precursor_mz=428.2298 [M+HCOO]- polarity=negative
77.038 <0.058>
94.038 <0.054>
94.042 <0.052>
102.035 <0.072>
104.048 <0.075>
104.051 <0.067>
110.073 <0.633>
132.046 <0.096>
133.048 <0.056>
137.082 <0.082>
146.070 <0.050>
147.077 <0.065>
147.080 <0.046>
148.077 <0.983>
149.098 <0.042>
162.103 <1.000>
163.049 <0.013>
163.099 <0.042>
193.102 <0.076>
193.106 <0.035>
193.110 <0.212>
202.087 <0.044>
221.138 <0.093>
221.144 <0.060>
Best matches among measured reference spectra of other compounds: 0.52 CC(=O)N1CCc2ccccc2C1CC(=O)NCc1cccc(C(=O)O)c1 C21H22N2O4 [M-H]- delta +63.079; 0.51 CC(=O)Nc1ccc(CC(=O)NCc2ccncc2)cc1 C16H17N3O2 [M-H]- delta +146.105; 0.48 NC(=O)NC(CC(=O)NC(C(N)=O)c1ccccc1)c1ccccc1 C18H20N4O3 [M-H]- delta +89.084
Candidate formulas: C18H33ClF3N3 (+0.2 ppm), C21H29N5O2 (-1.4 ppm), C13H30FN7O5 (+6.1 ppm); 33 CHNOPSFCl formulas within 10 ppm
Which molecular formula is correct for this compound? C21H29N5O2
Main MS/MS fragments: 162.103 C9H12N3-, 148.077 C9H10NO-, 110.073 C5H8N3-
Resolved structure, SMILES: c1ccccc1CN(CCC(=O)NC1CCCn2nc(C(C)C)nc21)C(C)=O
Which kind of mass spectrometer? Bruker timsTOF Pro 2
CE: 60 eV
Collision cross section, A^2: 208.8
